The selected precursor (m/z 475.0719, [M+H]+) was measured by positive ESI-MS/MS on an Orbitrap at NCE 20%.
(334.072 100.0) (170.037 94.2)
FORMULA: C22H19ClN2O6S
PRECURSOR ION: C22H20ClN2O6S+
FRAGMENTS: 170.037 C8H9ClNO+
SMILES: c1cc(NC(=O)CN(c2cc(Cl)ccc2OC)S(=O)(=O)c2ccccc2)cc2c1OCO2
